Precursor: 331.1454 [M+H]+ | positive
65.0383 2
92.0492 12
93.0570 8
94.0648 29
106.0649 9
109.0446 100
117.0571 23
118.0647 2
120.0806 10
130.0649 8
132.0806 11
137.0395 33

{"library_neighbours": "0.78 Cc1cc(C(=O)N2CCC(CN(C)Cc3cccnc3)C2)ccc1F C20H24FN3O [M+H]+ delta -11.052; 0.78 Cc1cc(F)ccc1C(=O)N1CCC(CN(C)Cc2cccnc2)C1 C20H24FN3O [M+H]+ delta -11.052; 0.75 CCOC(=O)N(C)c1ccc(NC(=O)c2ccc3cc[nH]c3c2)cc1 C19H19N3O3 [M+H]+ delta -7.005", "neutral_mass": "330.1380", "formula": "C18H19FN2O3", "precursor_ion": "C18H20FN2O3+", "fragments": "137.0395 C8H6FO+, 117.0571 C8H7N+, 109.0446 C7H6F+, 94.0648 C6H8N+, 92.0492 C6H6N+", "groups": "amide, alcohol, benzene ring, pyridine, aryl fluoride", "smiles": "O=C(NCC(CO)Cc1cccnc1)C1Cc2cc(F)ccc2O1", "instrument": "Orbitrap ID-X", "collision_energy": "NCE 60%"}
